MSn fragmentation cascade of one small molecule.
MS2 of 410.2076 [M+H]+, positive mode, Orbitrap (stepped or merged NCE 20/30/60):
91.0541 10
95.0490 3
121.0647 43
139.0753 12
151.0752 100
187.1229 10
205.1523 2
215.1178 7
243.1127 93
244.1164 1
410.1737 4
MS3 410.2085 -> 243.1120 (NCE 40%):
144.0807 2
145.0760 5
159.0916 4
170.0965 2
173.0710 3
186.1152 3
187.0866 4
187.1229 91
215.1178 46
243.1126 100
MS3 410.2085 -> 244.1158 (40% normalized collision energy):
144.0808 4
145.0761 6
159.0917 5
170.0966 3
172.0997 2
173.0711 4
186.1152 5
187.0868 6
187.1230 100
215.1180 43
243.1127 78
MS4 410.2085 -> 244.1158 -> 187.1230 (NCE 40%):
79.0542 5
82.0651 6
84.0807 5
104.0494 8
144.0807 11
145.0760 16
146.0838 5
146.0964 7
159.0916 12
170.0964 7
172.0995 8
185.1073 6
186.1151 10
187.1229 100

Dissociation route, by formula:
C23H28N3O4+ -(C9H13NO2)-> C14H15N2O2+
1. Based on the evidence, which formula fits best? C23H27N3O4
2. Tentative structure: COc1cc(OC)ccc1CNC(=O)c1ccc2c(c1)N(C)C(=O)C1CCCCN21
3. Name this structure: N-[(2,4-DIMETHOXYPHENYL)METHYL]-5-METHYL-6-OXO-5H,6H,6AH,7H,8H,9H,10H-PYRIDO[1,2-A]QUINOXALINE-3-CARBOXAMIDE
